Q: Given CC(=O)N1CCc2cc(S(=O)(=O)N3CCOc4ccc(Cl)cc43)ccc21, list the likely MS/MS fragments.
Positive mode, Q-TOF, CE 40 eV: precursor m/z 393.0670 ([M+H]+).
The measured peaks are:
mz_array = { 161.084, 119.073, 118.066, 169.030, 160.076, 168.022, 140.027, 134.061, 154.006, 141.011, 104.050, 133.053 };
intensity_array = { 999, 316, 267, 220, 203, 185, 157, 148, 57, 32, 31, 21 };
annotation = ["", "C8H9N+", "C8H8N+", "", "C10H10NO+", "C8H7ClNO+", "C7H7ClN+", "C8H8NO+", "C7H5ClNO+", "C7H6ClO+", "C7H6N+", ""]
Ion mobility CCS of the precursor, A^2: 193.1
